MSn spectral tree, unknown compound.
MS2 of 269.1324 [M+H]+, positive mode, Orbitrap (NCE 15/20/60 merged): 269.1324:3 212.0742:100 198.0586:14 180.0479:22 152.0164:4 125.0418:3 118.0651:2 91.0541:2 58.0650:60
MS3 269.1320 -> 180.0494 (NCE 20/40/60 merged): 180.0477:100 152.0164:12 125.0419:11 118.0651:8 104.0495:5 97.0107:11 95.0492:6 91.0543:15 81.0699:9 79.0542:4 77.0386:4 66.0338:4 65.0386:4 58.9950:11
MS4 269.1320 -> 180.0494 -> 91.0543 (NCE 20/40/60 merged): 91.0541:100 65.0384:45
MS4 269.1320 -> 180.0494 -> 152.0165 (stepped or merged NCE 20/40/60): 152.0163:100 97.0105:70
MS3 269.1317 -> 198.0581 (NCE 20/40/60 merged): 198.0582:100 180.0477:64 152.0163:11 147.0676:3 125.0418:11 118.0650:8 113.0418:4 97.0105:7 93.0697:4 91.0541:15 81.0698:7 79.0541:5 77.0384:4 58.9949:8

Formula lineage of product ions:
C13H21N2O2S+ -(C4H9N)-> C9H12NO2S+
formula: C13H20N2O2S
smiles: COC(=O)c1c(N)sc2c1CC(C)(C)NC2(C)C
